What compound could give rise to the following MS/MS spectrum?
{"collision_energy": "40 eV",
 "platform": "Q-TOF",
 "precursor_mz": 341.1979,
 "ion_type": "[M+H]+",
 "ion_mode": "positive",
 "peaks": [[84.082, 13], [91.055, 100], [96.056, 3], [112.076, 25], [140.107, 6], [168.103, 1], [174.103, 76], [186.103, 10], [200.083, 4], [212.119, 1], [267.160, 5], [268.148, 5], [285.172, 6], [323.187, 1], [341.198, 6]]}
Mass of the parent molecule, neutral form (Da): 340.1899
What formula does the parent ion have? C19H25N4O2+
Q: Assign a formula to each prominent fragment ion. 186.103 C11H12N3+; 174.103 C10H12N3+; 112.076 C6H10NO+; 91.055 C7H7+; 84.082 C5H10N+
Any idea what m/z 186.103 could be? C11H12N3+
Neutral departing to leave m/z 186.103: C8H13NO2
Class-specific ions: 91.055 = benzyl/tropylium; 84.082 = tetrahydropyridinium (piperidine type)
What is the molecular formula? C19H24N4O2
Anyone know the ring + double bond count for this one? 10
Groups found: amide, benzene ring, piperidine, imidazole
Write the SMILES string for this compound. CCC(=O)N1CCCC(C(=O)Nc2nccn2Cc2ccccc2)C1
Any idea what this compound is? N-(1-benzyl-1H-imidazol-2-yl)-1-propanoylpiperidine-3-carboxamide
